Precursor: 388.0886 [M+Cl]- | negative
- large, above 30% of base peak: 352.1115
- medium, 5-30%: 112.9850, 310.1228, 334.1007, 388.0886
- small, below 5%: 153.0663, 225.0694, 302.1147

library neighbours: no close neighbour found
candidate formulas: C11H20F5N3O2S (-1.2 ppm), C16H17F2N3O4 (+1.4 ppm), C11H21ClFN7OS (-2.5 ppm), C12H21F5NO3P (+3.6 ppm); 40 CHNOPSFCl formulas within 5 ppm
formula: C16H17F2N3O4
smiles: NC(=O)C1(NC(=O)CN2C(=O)C(F)(F)Oc3ccccc32)CCCC1
instrument: Orbitrap ID-X
collision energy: NCE 20
